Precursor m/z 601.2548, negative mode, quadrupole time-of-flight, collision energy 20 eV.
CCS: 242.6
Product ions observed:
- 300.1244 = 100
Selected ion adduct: [2M-H]-
Which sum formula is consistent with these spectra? C17H19NO4
